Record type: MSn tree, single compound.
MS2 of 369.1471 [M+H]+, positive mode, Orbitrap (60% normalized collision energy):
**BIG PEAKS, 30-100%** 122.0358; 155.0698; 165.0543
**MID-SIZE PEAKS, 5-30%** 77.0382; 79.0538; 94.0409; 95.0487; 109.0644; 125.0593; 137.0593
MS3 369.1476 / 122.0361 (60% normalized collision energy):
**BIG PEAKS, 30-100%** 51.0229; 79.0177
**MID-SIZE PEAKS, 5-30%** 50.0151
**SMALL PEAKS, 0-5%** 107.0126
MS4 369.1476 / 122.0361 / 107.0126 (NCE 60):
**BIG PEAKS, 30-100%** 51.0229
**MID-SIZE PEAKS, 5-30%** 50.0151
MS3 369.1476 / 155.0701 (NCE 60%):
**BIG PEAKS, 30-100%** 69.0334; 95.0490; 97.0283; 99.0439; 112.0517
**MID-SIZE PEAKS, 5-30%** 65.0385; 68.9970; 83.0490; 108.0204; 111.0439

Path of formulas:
C17H25N2O5S+, minus C10H19N2O3S gives C7H6O2+, minus CH3 gives C6H3O2+
1. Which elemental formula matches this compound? C17H24N2O5S
2. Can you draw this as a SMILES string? COc1cc(OC)cc(C(=O)N2CCN(C3CCS(=O)(=O)C3)CC2)c1
